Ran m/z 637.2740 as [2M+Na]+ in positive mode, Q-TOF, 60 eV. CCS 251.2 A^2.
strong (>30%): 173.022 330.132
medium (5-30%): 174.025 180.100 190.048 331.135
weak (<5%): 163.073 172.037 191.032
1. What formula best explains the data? C16H21NO5
2. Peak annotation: 330.132 C16H21NNaO5+; 190.048 C8H9NNaO3+; 180.100 C8H15NNaO2+; 173.022 C8H6NaO3+
3. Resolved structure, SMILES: COc1cccc(C(=O)NC2(CC(=O)O)CCCCC2)c1O
